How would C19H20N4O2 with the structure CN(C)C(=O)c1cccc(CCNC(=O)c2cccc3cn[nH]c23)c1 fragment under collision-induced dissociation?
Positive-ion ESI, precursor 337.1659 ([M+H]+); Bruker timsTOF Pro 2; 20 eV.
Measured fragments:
m/z & Height \\
292.109 & 100 \\
337.167 & 86 \\
145.040 & 29 \\
319.156 & 9 \\
176.108 & 8 \\
219.113 & 5 \\
275.082 & 2 \\
Ion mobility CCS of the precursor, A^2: 175.9
